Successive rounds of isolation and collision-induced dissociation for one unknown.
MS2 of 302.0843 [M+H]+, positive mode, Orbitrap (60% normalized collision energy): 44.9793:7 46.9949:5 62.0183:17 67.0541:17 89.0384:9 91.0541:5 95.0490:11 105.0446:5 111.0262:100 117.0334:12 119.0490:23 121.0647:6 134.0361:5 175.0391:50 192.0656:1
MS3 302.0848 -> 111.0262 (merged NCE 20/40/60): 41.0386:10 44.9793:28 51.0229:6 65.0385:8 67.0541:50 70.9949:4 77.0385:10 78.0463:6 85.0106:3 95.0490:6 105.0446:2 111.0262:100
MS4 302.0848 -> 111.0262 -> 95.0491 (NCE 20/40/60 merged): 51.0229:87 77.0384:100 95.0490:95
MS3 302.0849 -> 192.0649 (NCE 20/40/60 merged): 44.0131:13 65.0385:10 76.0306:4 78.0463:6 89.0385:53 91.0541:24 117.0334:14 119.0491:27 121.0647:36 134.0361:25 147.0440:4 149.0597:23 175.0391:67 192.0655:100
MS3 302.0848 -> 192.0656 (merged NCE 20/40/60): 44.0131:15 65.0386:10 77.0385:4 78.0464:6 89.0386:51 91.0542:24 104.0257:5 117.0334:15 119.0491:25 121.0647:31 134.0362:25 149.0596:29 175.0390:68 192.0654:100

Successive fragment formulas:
C16H16NO3S+ -(C10H9NO3)-> C6H7S+
C16H16NO3S+ -(C6H6S)-> C10H10NO3+
C16H16NO3S+ -(C6H6S)-> C10H10NO3+
{"formula": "C16H15NO3S", "smiles": "COc1cccc2cc(C(=O)NCCc3ccsc3)oc12"}
